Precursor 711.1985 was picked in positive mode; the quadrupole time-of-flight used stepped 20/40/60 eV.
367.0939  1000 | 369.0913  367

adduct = [2M+Na]+
formula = C17H17ClN4O2
